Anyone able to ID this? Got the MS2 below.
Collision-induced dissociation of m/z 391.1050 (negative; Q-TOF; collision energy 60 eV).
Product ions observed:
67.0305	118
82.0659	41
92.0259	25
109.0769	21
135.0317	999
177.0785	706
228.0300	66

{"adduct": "[M-H]-", "formula": "C18H18F2N4O2S", "smiles": "Cc1sc(NC(=O)c2ccnn2C(C)C)nc1-c1ccc(OC(F)F)cc1", "name": "N-{4-[4-(difluoromethoxy)phenyl]-5-methyl-1,3-thiazol-2-yl}-1-(propan-2-yl)-1H-pyrazole-5-carboxamide"}
